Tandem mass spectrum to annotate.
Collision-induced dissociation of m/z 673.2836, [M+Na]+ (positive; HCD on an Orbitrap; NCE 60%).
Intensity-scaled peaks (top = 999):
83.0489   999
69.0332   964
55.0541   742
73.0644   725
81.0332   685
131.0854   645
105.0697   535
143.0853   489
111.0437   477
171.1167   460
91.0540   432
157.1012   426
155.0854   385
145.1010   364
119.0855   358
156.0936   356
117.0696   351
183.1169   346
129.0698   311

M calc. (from [M+Na]+): 673.2836 - 22.9892 = 650.2944 Da
363 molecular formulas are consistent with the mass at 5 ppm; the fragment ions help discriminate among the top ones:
C29H43ClN8O7 +0.1 ppm, 100%
C34H50O8S2 -0.5 ppm, 100%
C33H46O13 +0.8 ppm, 100%
Result: C33H46O13 (+0.8 ppm, RDBE 11). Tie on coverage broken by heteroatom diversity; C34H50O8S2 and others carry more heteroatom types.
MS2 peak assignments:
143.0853 C11H11+, loss of C22H35NaO13
131.0854 C10H11+, loss of C23H35NaO13
111.0437 C6H7O2+, loss of C27H39NaO11
105.0697 C8H9+, loss of C25H37NaO13
83.0489 C5H7O+, loss of C28H39NaO12
81.0332 C5H5O+, loss of C28H41NaO12
73.0644 C4H9O+, loss of C29H37NaO12
69.0332 C4H5O+, loss of C29H41NaO12
55.0541 C4H7+, loss of C29H39NaO13
Pieces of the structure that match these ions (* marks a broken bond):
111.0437 *C1CC2C=COC2O1
81.0332 *CC1C=COC1*
73.0644 *OC(*)(C)CC
69.0332 *C1C=COC1*
Result: Clerodendrin b acetate | C33H46O13 | CCC(C)(OC(C)=O)C(=O)OC1C(OC(C)=O)CC2C(C)(C3CC4C=COC4O3)C(C)CC(OC(C)=O)C2(COC(C)=O)C12CO2
Which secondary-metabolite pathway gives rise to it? Terpenoids > Diterpenoids > Colensane and Clerodane diterpenoids
